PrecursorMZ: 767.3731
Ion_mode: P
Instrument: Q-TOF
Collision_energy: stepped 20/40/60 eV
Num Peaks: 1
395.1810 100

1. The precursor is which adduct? [2M+Na]+
2. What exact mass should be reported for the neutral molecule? 372.1910
3. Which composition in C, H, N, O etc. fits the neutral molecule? C18H24N6O3
4. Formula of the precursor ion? C36H48N12NaO6+
